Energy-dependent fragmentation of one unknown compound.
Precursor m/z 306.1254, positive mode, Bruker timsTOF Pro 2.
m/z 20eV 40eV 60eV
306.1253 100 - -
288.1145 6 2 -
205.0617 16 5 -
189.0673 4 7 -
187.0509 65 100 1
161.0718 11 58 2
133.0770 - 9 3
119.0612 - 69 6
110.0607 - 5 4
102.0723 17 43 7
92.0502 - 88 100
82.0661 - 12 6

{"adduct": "[M+H]+", "fragments": "102.0723 C5H9FN+, 82.0661 C5H8N+", "formula": "C15H16FN3O3", "smiles": "Cc1ccn2c(=O)c(C(=O)N3CC(F)CC3CO)cnc2c1"}
